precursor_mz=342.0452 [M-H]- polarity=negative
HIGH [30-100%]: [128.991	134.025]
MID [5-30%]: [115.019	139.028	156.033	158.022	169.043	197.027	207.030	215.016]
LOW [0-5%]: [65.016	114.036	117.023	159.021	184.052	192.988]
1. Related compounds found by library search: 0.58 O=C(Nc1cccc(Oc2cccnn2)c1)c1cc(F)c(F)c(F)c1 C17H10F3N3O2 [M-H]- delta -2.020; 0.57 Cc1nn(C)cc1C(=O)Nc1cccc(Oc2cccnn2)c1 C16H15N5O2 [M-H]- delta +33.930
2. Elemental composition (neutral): C17H11ClFN3O2
3. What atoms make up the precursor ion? C17H10ClFN3O2-
4. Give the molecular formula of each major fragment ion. 134.025 C7H4NO2-, 128.991 C6H3ClF-
5. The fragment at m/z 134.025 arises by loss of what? C10H6ClFN2
6. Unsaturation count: 13
7. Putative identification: 5-chloro-2-fluoro-N-[3-(pyridazin-3-yloxy)phenyl]benzamide
8. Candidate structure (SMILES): O=C(Nc1cccc(Oc2cccnn2)c1)c1cc(Cl)ccc1F
9. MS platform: Bruker timsTOF Pro 2
10. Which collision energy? 60 eV
11. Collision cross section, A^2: 181.3
